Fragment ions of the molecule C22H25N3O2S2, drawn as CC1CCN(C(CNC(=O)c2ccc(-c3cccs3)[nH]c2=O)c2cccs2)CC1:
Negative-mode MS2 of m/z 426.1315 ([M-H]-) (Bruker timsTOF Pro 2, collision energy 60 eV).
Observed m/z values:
strong (>30%): 147.015 [C8H5NS-] 175.009 [C9H5NOS-] 176.017 [C9H6NOS-] 189.025 [C10H7NOS-]
medium (5-30%): 142.030 327.028 [C16H11N2O2S2-]
weak (<5%): 92.014 [C5H2NO-] 124.023 [C6H6NS-] 201.014 [C10H5N2OS-] 203.004 [C10H5NO2S-] 219.025 231.022 [C11H7N2O2S-]
